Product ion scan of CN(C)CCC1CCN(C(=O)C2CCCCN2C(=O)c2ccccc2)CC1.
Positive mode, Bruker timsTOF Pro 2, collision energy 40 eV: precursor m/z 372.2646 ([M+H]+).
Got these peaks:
216.1021 8 C13H14NO2+
188.1075 71 C12H14NO+
105.0338 100 C7H5O+
77.0388 4 C6H5+
